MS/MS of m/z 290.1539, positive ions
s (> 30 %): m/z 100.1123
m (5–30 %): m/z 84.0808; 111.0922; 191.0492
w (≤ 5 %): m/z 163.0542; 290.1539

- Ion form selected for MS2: [M+H]+
- Give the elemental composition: C12H23N3O3S
- Which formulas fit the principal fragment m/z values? 191.0492 C6H11N2O3S+, 100.1123 C6H14N+, 84.0808 C5H10N+
- Unsaturation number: 3
- What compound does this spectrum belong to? N-(2-oxoazepan-3-yl)azepane-1-sulfonamide
- SMILES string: O=C1NCCCCC1NS(=O)(=O)N1CCCCCC1
- Instrument: Bruker timsTOF Pro 2
- CE: stepped 20/40/60 eV
- CCS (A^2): 161.3
